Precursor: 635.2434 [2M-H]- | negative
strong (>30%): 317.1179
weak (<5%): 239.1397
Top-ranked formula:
C13H22N2O5S
Fragmentation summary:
317.1179 C13H21N2O5S-; 239.1397 C12H19N2O3-
Q: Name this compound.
1-(1-methanesulfonylpiperidine-3-amido)cyclopentane-1-carboxylic acid
Which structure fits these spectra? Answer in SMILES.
CS(=O)(=O)N1CCCC(C(=O)NC2(C(=O)O)CCCC2)C1
Which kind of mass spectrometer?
Bruker timsTOF Pro 2
Which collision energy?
40 eV
CCS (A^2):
243.8
